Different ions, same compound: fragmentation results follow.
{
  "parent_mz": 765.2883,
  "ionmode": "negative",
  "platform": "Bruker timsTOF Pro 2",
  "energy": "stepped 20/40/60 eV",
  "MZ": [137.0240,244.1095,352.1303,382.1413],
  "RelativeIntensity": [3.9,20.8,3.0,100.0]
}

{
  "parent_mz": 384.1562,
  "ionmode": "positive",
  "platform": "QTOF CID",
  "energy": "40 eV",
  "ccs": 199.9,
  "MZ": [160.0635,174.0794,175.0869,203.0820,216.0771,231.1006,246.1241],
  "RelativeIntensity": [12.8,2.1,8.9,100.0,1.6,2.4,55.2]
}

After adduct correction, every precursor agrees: 383.1478 from 765.2883 as [2M-H]-, 383.1489 from 384.1562 as [M+H]+.
- From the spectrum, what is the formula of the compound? C20H21N3O5
- Give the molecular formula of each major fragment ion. from the [M+H]+ precursor, 246.1241 C13H16N3O2+, 203.0820 C11H11N2O2+, 175.0869 C10H11N2O+, 160.0635 C9H8N2O+
- What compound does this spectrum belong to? N-[2-(1,3-dioxaindan-5-yloxy)ethyl]-1,2-dimethyl-3-oxo-1,2,3,4-tetrahydroquinoxaline-6-carboxamide
- Inferred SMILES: N1(C)c2ccc(C(=O)NCCOc3ccc4c(c3)OCO4)cc2NC(=O)C1C
